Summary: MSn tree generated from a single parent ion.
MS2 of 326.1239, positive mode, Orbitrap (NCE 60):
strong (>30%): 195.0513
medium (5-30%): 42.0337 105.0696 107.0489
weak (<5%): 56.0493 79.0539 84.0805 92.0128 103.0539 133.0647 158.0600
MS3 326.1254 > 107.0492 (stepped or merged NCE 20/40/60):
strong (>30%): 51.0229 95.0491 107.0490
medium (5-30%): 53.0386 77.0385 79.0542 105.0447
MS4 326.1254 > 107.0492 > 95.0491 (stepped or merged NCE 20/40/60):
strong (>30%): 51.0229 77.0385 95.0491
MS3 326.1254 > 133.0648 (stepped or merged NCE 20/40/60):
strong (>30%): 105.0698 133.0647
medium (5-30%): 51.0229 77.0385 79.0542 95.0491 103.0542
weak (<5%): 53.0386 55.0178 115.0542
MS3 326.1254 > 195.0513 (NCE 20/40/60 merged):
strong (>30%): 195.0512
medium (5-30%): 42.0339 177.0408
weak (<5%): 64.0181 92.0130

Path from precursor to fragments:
C16H16N5O3+ -(C9H9N5O2)-> C7H7O+ -(C)-> C6H7O+
C16H16N5O3+ -(C7H7N5O2)-> C9H9O+
1. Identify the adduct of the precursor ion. [M+H]+
2. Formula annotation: C16H15N5O3
3. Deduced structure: Cn1cnc2c(C(=O)N3CC(Oc4ccccc4)C3)[nH]nc2c1=O
4. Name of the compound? 6-methyl-3-(3-phenoxyazetidine-1-carbonyl)-1H,6H,7H-pyrazolo[4,3-d]pyrimidin-7-one
